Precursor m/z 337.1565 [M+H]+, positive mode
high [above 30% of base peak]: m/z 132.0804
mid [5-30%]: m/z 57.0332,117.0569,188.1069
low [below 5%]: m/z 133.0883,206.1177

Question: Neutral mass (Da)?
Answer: 336.1508
Question: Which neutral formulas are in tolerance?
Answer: C13H20N8OS (+3.4 ppm), C15H26F2N2S2 (-3.9 ppm), C17H24N2O3S (-4.6 ppm); 26 CHNOPSFCl formulas within 5 ppm
Question: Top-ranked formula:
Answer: C17H24N2O3S
Question: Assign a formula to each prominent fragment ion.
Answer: 188.1069 C12H14NO+; 133.0883 C9H11N+; 132.0804 C9H10N+; 57.0332 C3H5O+
Question: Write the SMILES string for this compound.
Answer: CCC(=O)N1CCc2cc(C)c(S(=O)(=O)NC3CCCC3)cc21
Question: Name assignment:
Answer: N-CYCLOPENTYL-5-METHYL-1-PROPANOYL-2,3-DIHYDRO-1H-INDOLE-6-SULFONAMIDE
Question: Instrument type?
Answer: Orbitrap ID-X
Question: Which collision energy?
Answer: 60% (normalized)
